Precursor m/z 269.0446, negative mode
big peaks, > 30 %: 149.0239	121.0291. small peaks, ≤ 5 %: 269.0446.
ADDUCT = [M-H]-
FORMULA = C15H10O5
NAME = 2-D08
SMILES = O=c1cc(-c2ccc(O)c(O)c2O)oc2ccccc12
INSTRUMENT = Orbitrap ID-X
COLLISION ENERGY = NCE 45%
